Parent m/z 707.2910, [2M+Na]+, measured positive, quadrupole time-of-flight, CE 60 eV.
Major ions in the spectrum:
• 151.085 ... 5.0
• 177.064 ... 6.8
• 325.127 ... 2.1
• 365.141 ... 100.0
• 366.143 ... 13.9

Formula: C15H20F2N4O3
Smiles: CC1CCNC(=O)C1NC(=O)NCc1ccnc(OCC(F)F)c1
